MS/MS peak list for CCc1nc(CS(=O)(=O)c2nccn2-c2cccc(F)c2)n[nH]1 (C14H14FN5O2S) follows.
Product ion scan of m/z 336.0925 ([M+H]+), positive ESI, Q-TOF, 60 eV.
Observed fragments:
+++ above 30% of base peak: 109.045 122.040 123.047 150.035 163.067
++ 5-30%: 83.029 95.029 110.071 111.078 126.066 134.041 135.048 136.056 161.017 181.023 192.015
CCS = 173.0
